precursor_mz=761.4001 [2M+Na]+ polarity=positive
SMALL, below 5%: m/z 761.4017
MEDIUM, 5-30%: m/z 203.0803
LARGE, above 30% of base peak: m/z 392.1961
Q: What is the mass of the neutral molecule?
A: 369.2052
Q: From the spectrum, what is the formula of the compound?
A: C21H27N3O3
Q: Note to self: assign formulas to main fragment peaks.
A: 203.0803 C9H12N2NaO2+
Q: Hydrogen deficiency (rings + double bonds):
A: 10
Q: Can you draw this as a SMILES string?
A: COc1ccc2c(c1)C1(CC1)CN(C(=O)NC1CC3CCCCN3C1=O)C2
Q: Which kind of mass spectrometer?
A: Bruker timsTOF Pro 2
Q: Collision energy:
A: 20/40/60 eV combined
Q: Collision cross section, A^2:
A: 279.1
